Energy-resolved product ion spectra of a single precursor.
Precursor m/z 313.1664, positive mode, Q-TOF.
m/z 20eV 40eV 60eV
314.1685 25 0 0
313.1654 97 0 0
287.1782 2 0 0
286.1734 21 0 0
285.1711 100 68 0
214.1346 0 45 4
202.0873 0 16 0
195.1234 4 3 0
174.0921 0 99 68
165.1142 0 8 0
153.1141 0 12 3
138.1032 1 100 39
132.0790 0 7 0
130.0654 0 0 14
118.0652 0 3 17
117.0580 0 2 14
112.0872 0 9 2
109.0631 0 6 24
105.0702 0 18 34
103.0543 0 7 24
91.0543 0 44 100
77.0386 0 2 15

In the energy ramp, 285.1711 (C16H21N4O+) starts as the base peak and 91.0543 (C7H7+) ends as it.
{"adduct": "[M+H-CH3OH]+", "formula": "C18H24N4O3", "smiles": "c1ccccc1C(OC)C(=O)N1CCOC(c2nc(CCC)n[nH]2)C1"}
